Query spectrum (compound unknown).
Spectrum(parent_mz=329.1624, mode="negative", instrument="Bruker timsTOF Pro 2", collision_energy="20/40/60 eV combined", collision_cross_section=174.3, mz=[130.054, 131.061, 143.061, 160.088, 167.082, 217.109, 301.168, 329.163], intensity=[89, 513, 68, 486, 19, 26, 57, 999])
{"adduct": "[M-H]-", "fragments": "301.168 C16H21N4O2-, 160.088 C9H10N3-, 143.061 C9H7N2-, 131.061 C8H7N2-, 130.054 C8H6N2-", "neutral_losses": "CO (carbon monoxide) to 301.168", "formula": "C17H22N4O3", "groups": "amide, lactam, alcohol, benzene ring, imidazole", "smiles": "O=C(CN1CCCCC(O)C1=O)NCCc1nc2ccccc2[nH]1"}
